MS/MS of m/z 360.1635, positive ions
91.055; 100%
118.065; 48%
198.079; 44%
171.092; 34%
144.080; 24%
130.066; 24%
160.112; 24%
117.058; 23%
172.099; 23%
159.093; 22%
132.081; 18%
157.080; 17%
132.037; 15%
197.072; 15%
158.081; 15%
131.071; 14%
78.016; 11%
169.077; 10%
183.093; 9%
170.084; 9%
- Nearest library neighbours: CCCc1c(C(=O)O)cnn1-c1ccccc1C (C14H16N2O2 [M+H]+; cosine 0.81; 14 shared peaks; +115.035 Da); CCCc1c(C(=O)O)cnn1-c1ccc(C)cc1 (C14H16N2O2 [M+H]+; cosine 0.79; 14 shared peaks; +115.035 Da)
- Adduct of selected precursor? [M+H]+
- Possible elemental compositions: C14H31Cl2N3OS (-0.7 ppm), C18H19F2N5O (+1.3 ppm), C16H24F2N3O2P (-3.3 ppm), C9H23ClFN9O3 (-9.5 ppm); 62 CHNOPSFCl formulas within 10 ppm
- Determine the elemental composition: C18H19F2N5O
- Annotated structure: CCCc1c(C(=O)Nc2cnn(C(F)F)c2)cnn1-c1ccc(C)cc1
- Instrument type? Bruker timsTOF Pro 2
- Which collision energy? 60 eV
- Collision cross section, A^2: 190.0
